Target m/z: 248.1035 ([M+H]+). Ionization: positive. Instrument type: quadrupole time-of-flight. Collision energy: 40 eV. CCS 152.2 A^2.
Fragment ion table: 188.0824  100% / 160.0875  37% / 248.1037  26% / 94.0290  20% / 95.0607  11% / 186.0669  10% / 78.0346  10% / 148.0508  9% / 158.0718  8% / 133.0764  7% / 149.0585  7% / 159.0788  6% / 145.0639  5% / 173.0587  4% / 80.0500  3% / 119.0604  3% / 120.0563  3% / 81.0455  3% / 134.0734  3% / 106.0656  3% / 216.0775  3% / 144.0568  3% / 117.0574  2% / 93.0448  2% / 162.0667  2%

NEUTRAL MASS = 247.0957
PRECURSOR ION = C12H14N3O3+
FRAGMENTS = 188.0824 C10H10N3O+; 186.0669 C10H8N3O+; 160.0875 C9H10N3+; 158.0718 C9H8N3+; 148.0508 C7H6N3O+
FORMULA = C12H13N3O3
RDBE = 8
GROUPS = ester, methoxy, furan
SMILES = COC(=O)C1CCn2c(nnc2-c2ccoc2)C1
NAME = methyl 3-(furan-3-yl)-5H,6H,7H,8H-[1,2,4]triazolo[4,3-a]pyridine-7-carboxylate
